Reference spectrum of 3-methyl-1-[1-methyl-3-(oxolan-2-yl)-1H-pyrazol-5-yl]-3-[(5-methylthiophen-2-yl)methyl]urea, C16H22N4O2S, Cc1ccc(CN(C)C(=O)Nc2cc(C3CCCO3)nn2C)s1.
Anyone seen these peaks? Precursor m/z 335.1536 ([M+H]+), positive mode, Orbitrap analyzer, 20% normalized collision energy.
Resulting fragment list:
m/z | Int. | ion
111.0259 | 27 | C6H7S+
142.0683 | 6 | C7H12NS+
176.0818 | 8 | C9H10N3O+
194.0923 | 100 | C9H12N3O2+
237.1347 | 6 | C11H17N4O2+
335.1544 | 11 | C16H23N4O2S+
